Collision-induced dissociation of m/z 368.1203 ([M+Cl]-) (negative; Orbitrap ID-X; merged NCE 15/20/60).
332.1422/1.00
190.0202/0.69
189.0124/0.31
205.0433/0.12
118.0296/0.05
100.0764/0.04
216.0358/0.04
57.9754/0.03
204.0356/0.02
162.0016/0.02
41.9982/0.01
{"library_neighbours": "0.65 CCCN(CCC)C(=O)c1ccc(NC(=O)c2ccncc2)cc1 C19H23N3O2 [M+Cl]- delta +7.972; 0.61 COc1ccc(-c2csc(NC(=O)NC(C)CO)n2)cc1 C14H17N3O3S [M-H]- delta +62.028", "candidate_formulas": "C17H23N3O2S (-0.6 ppm), C14H27ClF3NS (+1.2 ppm), C12H24ClN7S (+2.0 ppm), C10H23N9S2 (-2.7 ppm), C10H26ClFN5O2P (+3.7 ppm); 24 CHNOPSFCl formulas within 5 ppm", "formula": "C17H23N3O2S", "smiles": "c1(-c2ccc(OC)cc2)cnc(SCCNC(=O)C(C)(C)C)[nH]1", "name": "N-(2-((5-(4-methoxyphenyl)-1H-imidazol-2-yl)thio)ethyl)pivalamide"}
